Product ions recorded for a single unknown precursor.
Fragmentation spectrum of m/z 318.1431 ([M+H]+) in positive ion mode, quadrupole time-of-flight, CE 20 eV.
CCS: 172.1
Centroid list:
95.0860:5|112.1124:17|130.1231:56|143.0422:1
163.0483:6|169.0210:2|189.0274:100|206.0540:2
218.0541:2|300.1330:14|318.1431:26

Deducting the [M+H]+ adduct from the precursor gives 318.1431 - 1.0073 = 317.1358 Da.
Taking C14H18F3N3O2 from the 40 candidates at 10 ppm (+2.2 ppm error, RDBE 6).
Formulas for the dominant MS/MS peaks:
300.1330 C14H17F3N3O+, loss of water (H2O)
189.0274 C7H4F3N2O+, loss of C7H15NO
163.0483 C6H6F3N2+, loss of C8H13NO2
130.1231 C7H16NO+, loss of C7H3F3N2O
112.1124 C7H14N+, loss of C7H5F3N2O2
95.0860 C7H11+, loss of C7H8F3N3O2
Which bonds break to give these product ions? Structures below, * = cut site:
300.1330 *C1CCCCC1CNC(=O)Nc1ccc(C(F)(F)F)nc1
189.0274 *C(=O)Nc1ccc(C(F)(F)F)nc1
163.0483 *Nc1ccc(C(F)(F)F)nc1
130.1231 *NCC1CCCCC1O
Structure: O=C(NCC1CCCCC1O)Nc1ccc(C(F)(F)F)nc1 (C14H18F3N3O2).
